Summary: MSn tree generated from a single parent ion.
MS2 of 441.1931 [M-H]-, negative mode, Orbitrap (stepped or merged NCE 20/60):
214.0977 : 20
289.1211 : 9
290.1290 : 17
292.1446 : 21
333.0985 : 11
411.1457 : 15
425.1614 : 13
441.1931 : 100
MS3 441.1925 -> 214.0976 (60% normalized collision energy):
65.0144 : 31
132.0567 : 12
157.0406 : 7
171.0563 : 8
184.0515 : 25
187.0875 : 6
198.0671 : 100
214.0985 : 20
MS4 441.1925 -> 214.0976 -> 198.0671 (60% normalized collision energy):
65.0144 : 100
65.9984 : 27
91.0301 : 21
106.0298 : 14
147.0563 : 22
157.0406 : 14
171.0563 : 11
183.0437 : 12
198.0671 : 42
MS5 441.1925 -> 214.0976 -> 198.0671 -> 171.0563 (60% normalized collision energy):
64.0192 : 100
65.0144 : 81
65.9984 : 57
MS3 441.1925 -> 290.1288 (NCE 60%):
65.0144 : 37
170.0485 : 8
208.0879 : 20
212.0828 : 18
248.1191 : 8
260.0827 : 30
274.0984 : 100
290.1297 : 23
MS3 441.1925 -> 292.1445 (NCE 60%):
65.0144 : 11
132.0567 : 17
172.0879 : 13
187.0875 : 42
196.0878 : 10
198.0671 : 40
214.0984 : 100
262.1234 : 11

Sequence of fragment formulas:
C26H25N4O3- -(C14H13NO2)-> C12H12N3O- -(CH4)-> C11H8N3O- -(CHN)-> C10H7N2O-
C26H25N4O3- -(C8H9NO2)-> C18H16N3O-
C26H25N4O3- -(C8H7NO2)-> C18H18N3O-
formula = C26H26N4O3
smiles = COc1cccc(NC(=O)c2cnn3c2NC2=C(C(=O)CC(C)(C)C2)C3c2ccccc2)c1
